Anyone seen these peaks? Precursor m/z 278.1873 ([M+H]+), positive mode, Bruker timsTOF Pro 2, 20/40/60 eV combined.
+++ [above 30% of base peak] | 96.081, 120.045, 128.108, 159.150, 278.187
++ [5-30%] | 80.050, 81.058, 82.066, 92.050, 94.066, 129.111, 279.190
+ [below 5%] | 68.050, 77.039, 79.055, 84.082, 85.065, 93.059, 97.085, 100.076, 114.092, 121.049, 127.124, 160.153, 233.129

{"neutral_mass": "277.1790", "fragments": "159.150 C8H19N2O+, 128.108 C7H14NO+, 120.045 C7H6NO+, 96.081 C6H10N+, 94.066 C6H8N+, 92.050 C6H6N+, 81.058 C5H7N+, 80.050 C5H6N+", "formula": "C15H23N3O2", "rdbe": "6", "smiles": "COC1CC(CN(C)C(=O)Cc2cccnc2)N(C)C1", "name": "N-{[(2S,4S)-4-methoxy-1-methylpyrrolidin-2-yl]methyl}-N-methyl-2-(pyridin-3-yl)acetamide"}
